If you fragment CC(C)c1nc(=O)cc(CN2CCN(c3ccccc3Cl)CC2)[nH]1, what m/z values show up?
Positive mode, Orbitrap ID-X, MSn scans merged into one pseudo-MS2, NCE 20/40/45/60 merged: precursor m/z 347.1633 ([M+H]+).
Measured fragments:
|| M/Z || I [%] || label ||
|| 347.1630 || 100 || C18H24ClN4O+ ||
|| 194.1287 || 62 || C10H16N3O+ ||
|| 154.0417 || 29 || C8H9ClN+ ||
|| 70.0650 || 17 || C4H8N+ ||
|| 194.0605 || 16 ||  ||
|| 209.0840 || 14 || C11H14ClN2+ ||
|| 118.0650 || 13 || C8H8N+ ||
|| 166.0417 || 11 || C9H9ClN+ ||
|| 138.0104 || 11 || C7H5ClN+ ||
|| 151.0864 || 8 || C8H11N2O+ ||
|| 152.0943 || 7 ||  ||
|| 119.0728 || 6 || C8H9N+ ||
|| 109.0759 || 5 || C6H9N2+ ||
|| 91.0541 || 5 ||  ||
|| 139.0056 || 5 ||  ||
|| 124.0993 || 4 || C7H12N2+ ||
|| 56.0494 || 4 || C3H6N+ ||
|| 97.0759 || 4 || C5H9N2+ ||
|| 123.0915 || 4 || C7H11N2+ ||
|| 43.0542 || 4 || C3H7+ ||
